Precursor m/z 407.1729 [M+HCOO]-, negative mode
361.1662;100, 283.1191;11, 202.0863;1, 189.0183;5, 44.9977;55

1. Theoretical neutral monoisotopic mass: 362.1743
2. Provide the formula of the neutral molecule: C21H22N4O2
3. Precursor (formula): C22H23N4O4-
4. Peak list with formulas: 361.1662 C21H21N4O2-, 283.1191 C15H15N4O2-
5. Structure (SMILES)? Cn1cc(C(=O)NCC2(C(O)c3ccccc3)CC2)c(-c2cccnc2)n1
6. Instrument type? Orbitrap ID-X
7. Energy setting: 20% (normalized)
